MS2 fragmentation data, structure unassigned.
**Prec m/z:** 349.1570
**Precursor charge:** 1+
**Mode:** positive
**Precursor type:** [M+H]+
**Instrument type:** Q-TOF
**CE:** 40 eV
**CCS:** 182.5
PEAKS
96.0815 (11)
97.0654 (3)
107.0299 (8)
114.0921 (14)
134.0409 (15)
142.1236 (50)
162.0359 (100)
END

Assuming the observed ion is [M+H]+, M is 349.1570 - 1.0073 = 348.1497 Da.
Exam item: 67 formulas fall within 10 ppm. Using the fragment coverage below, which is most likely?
C11H21FN8O2S +1.4 ppm, 50%
C18H24N2O3S -3.0 ppm, 96%
C18H21FN2O4 +3.4 ppm, 100%
C16H18F2N6O -3.7 ppm, 100%
C18H21FN2O4 and C16H18F2N6O tie on the fragments. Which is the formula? C18H21FN2O4 (+3.4 ppm, RDBE 9).
Fragment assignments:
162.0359 C9H5FNO+, loss of C9H17NO3
142.1236 C8H16NO+, loss of C10H6FNO3
134.0409 C8H5FN+, loss of C10H17NO4
114.0921 C6H12NO+, loss of C12H10FNO3
97.0654 C6H9O+, loss of C12H13FN2O3
96.0815 C6H10N+, loss of C12H12FNO4
Fragment-to-structure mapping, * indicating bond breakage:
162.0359 *C(=O)c1cc2cc(F)ccc2[nH]1
142.1236 *NC1(*)CC(OCC)C1(C)C
134.0409 *c1cc2cc(F)ccc2[nH]1
97.0654 *C(OCC)C(*)(C)C
ID: CCOC1CC(NC(=O)c2cc3cc(F)ccc3[nH]2)(C(=O)O)C1(C)C  FORMULA: C18H21FN2O4
